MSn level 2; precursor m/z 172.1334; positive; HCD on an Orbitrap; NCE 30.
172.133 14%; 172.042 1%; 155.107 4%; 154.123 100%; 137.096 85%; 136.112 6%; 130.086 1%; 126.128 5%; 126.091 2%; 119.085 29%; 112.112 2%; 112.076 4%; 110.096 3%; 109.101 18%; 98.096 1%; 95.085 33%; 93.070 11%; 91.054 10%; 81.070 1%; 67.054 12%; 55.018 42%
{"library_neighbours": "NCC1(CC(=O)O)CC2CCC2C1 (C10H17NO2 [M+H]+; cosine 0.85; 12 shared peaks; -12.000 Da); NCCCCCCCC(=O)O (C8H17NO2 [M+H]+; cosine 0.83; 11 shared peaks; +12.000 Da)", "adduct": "[M+H]+", "candidate_formulas": "C9H17NO2 (+1.1 ppm)", "formula": "C9H17NO2", "precursor_ion": "C9H18NO2+", "fragments": "154.123 C9H16NO+, 137.096 C9H13O+, 119.085 C9H11+, 95.085 C7H11+, 55.018 C3H3O+", "rdbe": "2", "groups": "carboxylic acid; primary amine", "name": "gabapentin", "smiles": "NCC1(CC(=O)O)CCCCC1"}
